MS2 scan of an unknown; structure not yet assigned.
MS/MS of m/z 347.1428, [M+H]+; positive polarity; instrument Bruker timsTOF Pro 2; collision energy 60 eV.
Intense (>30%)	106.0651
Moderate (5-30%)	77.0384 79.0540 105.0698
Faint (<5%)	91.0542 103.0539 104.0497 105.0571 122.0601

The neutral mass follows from [M+H]+ as 347.1428 - 1.0073 = 346.1355 Da.
Taking C18H22N2O3S from the 78 candidates at 10 ppm (+1.2 ppm error, RDBE 9).
The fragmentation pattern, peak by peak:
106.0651 C7H8N+, loss of C11H15NO3S
105.0698 C8H9+, loss of C10H14N2O3S
104.0497 C7H6N+, loss of C11H17NO3S
103.0539 C8H7+, loss of C10H16N2O3S
91.0542 C7H7+, loss of C11H16N2O3S; benzyl/tropylium
79.0540 C6H7+, loss of C12H16N2O3S
77.0384 C6H5+, loss of C12H18N2O3S; phenyl
Substructure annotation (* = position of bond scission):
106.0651 *Cc1ccc(N*)cc1
104.0497 *Cc1ccc(N*)cc1
91.0542 *Cc1ccc(*)cc1
79.0540 *c1ccc(*)cc1
The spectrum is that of 2-[4-(2,6-diethylbenzenesulfonamido)phenyl]acetamide, C18H22N2O3S, SMILES CCc1cccc(CC)c1S(=O)(=O)Nc1ccc(CC(N)=O)cc1.
